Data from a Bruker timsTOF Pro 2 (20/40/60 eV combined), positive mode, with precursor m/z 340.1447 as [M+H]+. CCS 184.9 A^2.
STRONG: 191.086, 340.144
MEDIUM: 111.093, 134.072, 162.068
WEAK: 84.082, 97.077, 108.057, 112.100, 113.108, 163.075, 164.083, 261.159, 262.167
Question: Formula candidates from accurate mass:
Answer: C14H21N5O3S (+2.7 ppm), C13H26ClN3O3S (-2.7 ppm), C12H23F2N5S2 (+3.3 ppm), C11H22F5N3OS (-8.7 ppm); 50 CHNOPSFCl formulas within 10 ppm
Question: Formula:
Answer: C14H21N5O3S
Question: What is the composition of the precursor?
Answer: C14H22N5O3S+
Question: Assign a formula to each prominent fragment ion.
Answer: 191.086 C7H15N2O2S+, 162.068 C8H8N3O+, 134.072 C7H8N3+, 111.093 C6H11N2+, 97.077 C5H9N2+
Question: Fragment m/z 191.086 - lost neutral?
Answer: C7H7N3O
Question: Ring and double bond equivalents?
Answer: 7
Question: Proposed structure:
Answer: CC1CN(Cc2cc(-c3cnn(C)c3)no2)CCN1S(C)(=O)=O
